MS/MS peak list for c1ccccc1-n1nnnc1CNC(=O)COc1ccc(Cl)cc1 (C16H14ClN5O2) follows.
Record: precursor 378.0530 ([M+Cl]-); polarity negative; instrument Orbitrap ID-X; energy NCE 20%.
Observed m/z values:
342.0753;100 "C16H13ClN5O2-", 126.9949;50 "C6H4ClO-", 299.0579;35, 117.0450;14, 150.0550;10
